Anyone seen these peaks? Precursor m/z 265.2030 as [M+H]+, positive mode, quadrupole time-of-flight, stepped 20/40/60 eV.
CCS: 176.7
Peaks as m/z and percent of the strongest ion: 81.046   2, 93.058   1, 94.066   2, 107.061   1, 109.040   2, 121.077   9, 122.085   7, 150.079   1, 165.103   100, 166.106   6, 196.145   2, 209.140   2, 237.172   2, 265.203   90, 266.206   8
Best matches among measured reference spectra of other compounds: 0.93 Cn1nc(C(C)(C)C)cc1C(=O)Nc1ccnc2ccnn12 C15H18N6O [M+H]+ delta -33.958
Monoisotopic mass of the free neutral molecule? 264.1950
Composition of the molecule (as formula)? C14H24N4O
Write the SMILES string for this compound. CN(C(=O)c1cc(C(C)(C)C)nn1C)C1CCNC1
